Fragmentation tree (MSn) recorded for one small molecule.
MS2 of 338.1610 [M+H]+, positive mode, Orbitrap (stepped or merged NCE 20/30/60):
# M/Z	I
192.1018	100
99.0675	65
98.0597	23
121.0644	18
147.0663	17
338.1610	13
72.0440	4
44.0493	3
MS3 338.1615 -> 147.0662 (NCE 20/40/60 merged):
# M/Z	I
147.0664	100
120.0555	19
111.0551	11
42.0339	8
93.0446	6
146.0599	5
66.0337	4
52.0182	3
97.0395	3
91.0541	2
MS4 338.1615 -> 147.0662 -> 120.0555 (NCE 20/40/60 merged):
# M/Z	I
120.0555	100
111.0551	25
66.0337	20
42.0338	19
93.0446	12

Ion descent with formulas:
C18H20N5O2+ -(C11H13NO2)-> C7H7N4+ -(CHN)-> C6H6N3+
1. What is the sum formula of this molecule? C18H19N5O2
2. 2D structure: CC(Oc1ccccc1)C(=O)NCCn1ccnc1-c1cnccn1
